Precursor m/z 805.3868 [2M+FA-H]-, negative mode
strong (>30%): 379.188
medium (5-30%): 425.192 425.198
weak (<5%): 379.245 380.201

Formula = C20H24N6O2
Instrument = Bruker timsTOF Pro 2
Collision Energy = 20 eV
